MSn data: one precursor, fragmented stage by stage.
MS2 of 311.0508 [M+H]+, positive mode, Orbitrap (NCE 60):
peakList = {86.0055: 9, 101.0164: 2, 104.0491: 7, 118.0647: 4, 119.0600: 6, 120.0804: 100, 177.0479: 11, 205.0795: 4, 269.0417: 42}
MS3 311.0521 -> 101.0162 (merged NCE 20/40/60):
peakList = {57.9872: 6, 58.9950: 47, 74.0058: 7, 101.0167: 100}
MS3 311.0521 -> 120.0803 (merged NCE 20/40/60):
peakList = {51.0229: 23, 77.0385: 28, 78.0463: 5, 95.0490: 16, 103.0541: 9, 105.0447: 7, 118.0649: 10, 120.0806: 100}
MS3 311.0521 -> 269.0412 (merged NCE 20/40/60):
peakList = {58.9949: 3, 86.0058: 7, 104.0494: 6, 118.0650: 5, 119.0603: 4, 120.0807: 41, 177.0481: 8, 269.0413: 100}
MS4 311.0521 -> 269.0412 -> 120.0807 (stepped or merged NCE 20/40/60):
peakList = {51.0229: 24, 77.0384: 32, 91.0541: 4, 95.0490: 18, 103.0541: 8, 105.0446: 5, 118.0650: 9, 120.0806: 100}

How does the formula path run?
C13H15N2O3S2+ -(C5H5NO3S2)-> C8H10N+
C13H15N2O3S2+ -(C2H2O)-> C11H13N2O2S2+ -(C3H3NO2S2)-> C8H10N+
Formula	C13H14N2O3S2
Smiles	C1C2SC(=NC(C)=O)N(c3ccccc3)C2CS1(=O)=O
